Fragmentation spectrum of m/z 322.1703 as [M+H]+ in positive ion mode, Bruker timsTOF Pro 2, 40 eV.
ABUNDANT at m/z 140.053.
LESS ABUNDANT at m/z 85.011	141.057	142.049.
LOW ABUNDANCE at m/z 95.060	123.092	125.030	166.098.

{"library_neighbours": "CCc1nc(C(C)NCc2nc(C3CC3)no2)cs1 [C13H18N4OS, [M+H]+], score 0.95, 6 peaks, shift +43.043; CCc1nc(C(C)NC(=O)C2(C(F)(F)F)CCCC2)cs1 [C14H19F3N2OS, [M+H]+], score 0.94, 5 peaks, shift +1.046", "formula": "C15H23N5OS", "smiles": "c1sc(CC)nc1C(C)NC(=O)NCCCc1cnn(C)c1", "name": "3-[1-(2-ethyl-1,3-thiazol-4-yl)ethyl]-1-[3-(1-methyl-1H-pyrazol-4-yl)propyl]urea"}
